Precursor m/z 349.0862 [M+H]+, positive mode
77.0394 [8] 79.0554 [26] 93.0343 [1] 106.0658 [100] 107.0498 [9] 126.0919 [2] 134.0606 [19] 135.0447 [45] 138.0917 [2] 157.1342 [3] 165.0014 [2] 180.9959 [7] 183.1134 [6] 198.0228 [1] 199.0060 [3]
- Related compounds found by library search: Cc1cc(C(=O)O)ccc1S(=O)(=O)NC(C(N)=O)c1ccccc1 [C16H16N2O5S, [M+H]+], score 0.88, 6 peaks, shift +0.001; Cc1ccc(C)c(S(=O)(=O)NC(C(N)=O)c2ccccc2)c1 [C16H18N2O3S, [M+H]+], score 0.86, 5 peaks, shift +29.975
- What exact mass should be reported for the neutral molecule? 348.0780
- MolecularFormula: C16H16N2O5S
- Which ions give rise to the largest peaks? 135.0447 C8H7O2+; 134.0606 C8H8NO+; 107.0498 C7H7O+; 106.0658 C7H8N+; 79.0554 C6H7+
- Diagnostic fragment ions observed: 77.0394 = phenyl
- Give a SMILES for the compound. c1ccc(C(=O)O)c(C)c1S(=O)(=O)NC(C(N)=O)c1ccccc1
- Instrument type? Bruker timsTOF Pro 2
- Energy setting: 40 eV
- CCS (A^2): 175.8
